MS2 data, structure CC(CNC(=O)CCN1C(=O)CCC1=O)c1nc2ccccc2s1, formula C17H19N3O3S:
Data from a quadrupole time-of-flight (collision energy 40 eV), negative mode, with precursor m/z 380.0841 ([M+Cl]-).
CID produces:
Mass:
98.025; 124.021; 150.098; 160.022; 160.036; 178.033; 277.067; 277.076; 277.082
Abund:
100; 53; 2; 11; 3; 75; 18; 4; 3
annotation:
C4H4NO2-; -; -; C9H6NS-; C10H8S-; -; -; -; -
Collision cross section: 184.4
